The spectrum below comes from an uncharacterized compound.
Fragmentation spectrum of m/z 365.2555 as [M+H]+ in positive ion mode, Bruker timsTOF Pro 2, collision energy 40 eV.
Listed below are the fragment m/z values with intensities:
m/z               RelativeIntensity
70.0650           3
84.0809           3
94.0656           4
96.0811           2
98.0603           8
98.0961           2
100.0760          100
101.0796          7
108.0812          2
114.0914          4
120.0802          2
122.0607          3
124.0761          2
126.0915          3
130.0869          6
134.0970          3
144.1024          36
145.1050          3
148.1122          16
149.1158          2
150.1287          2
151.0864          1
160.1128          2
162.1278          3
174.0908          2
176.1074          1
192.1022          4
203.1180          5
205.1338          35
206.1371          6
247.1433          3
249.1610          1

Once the [M+H]+ adduct is accounted for, M = 365.2555 - 1.0073 = 364.2482 Da.
Elemental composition C19H32N4O3 (+2.1 ppm, RDBE 6), picked from 21 formulas within 10 ppm.
Explaining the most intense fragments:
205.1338 C12H17N2O+, loss of C7H16N2O2
203.1180 C12H15N2O+, loss of C7H18N2O2
148.1122 C10H14N+, loss of C9H19N3O3
144.1024 C7H14NO2+, loss of C12H19N3O
130.0869 C6H12NO2+, loss of C13H21N3O
100.0760 C5H10NO+, loss of C14H23N3O2; methylene-morpholinium
98.0603 C5H8NO+, loss of C14H25N3O2
Identity: 5-{1-[2-hydroxy-3-(morpholin-4-yl)propyl]piperidin-2-yl}-N,1-dimethyl-1H-pyrrole-2-carboxamide, C19H32N4O3, structure C(C(O)CN1CCOCC1)N1CCCCC1c1ccc(C(=O)NC)n1C.
